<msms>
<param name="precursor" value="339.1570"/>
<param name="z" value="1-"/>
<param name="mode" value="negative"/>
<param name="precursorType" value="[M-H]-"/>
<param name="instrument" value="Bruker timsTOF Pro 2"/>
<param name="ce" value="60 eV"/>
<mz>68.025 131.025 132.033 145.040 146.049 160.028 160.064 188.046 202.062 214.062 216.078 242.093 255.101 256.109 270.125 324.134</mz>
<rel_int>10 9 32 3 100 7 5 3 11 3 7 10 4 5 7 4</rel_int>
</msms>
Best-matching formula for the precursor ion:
C17H19N6O2-
Annotated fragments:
324.134 C16H16N6O2-, 270.125 C15H16N3O2-, 256.109 C14H14N3O2-, 242.093 C13H12N3O2-, 216.078 C11H10N3O2-, 202.062 C10H8N3O2-, 131.025 C7H3N2O-, 68.025 C2H2N3-
Assign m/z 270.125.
C15H16N3O2-
Best-fit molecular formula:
C17H20N6O2
Rings/DBs:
11
Enter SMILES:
c12cc(C(=O)N3CCCC(Cn4cncn4)C3)ccc1[nH]c(=O)n2C
Best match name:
1-methyl-6-{3-[(1H-1,2,4-triazol-1-yl)methyl]piperidine-1-carbonyl}-2,3-dihydro-1H-1,3-benzodiazol-2-one
